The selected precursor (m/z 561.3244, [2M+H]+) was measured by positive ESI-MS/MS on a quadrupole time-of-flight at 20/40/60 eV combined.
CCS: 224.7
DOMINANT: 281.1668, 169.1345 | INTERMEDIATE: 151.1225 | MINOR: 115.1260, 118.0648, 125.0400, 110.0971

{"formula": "C15H21FN2O2", "precursor_ion": "C30H43F2N4O4+", "fragments": "169.1345 C9H17N2O+; 151.1225 C9H15N2+; 118.0648 C8H8N+", "smiles": "CNCC1CCN(C(=O)CCOc2ccccc2F)C1"}
